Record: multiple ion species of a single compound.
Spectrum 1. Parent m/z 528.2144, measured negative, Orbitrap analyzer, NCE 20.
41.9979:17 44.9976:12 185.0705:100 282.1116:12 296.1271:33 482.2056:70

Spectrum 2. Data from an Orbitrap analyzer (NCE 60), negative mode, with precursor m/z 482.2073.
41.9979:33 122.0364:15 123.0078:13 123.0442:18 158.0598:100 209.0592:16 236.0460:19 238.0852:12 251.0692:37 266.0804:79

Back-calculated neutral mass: 483.2162 from 528.2144 as [M+HCOO]-; 483.2146 from 482.2073 as [M-H]-.
Formula: C29H29N3O4. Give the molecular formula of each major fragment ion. from the [M+HCOO]- precursor, 41.9979 CNO-. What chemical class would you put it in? Isoquinolines and derivatives / Isoquinolones and derivatives. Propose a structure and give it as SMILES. COc1ccc(C2C(C(=O)NCCc3c[nH]c4ccccc34)c3ccccc3C(=O)N2C)cc1OC.
